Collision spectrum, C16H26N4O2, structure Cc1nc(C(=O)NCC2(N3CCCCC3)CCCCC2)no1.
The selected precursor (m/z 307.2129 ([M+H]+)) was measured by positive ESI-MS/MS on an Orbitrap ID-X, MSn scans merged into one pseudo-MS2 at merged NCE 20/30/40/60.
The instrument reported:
-----
- 43.018: 0.80
- 44.013: 0.56
- 55.054: 0.44
- 67.054: 0.38
- 86.096: 0.65
- 95.085: 1.00
- 180.113: 0.84
- 307.213: 0.55
-----
